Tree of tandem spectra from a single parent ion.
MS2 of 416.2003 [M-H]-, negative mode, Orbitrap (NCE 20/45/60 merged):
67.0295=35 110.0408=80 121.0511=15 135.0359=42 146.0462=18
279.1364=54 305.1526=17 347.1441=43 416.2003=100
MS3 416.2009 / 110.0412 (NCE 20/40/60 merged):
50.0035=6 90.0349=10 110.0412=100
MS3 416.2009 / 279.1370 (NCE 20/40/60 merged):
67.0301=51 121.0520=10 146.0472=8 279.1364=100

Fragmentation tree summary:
C23H23FN7-, minus C17H18N6 gives C6H5FN-
C23H23FN7-, minus C8H8FN gives C15H15N6-
Formula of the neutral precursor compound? C23H24FN7. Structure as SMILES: Cn1ncc2c(NCc3ccccc3)nc(N3CCN(c4ccc(F)cc4)CC3)nc21.
